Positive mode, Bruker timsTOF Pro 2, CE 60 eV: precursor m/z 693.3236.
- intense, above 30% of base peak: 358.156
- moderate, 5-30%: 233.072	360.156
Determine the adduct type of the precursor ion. [2M+Na]+. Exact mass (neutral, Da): 335.1667. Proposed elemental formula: C17H25N3O2S. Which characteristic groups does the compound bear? amide; urea; thiophene. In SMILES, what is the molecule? CCCC1CC1NC(=O)N1CCCN(C(=O)c2cccs2)CC1.
